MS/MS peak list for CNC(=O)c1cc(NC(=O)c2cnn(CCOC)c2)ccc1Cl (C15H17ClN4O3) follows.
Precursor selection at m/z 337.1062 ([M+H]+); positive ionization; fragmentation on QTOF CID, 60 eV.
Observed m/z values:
>30%: 95.025 [C4H3N2O+] 153.066 [C7H9N2O2+]. 5-30%: 109.040 [C5H5N2O+] 121.040 [C6H5N2O+] 126.011 [C6H5ClN+]. <5%: 95.061 [C5H7N2+] 99.000 108.985 [C6H2Cl+] 119.060 [C7H7N2+] 123.996 [C6H3ClN+] 154.006 [C7H5ClNO+].
